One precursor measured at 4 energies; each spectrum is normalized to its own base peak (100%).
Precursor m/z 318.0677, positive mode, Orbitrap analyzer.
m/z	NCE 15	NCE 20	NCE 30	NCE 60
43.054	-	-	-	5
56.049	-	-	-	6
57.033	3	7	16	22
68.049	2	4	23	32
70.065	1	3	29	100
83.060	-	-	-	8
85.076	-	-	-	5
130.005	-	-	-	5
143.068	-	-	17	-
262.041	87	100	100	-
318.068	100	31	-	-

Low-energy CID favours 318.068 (C12H17ClN3O3S+), whereas high-energy CID favours 70.065 (C4H8N+).
1. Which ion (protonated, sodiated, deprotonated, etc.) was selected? [M+H]+
2. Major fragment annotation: 262.041 C9H13ClN3O2S+; 70.065 C4H8N+; 68.049 C4H6N+; 57.033 C3H5O+
3. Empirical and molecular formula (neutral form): C12H16ClN3O3S
4. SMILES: CCC(=O)N1CCC(NS(=O)(=O)c2cncc(Cl)c2)C1
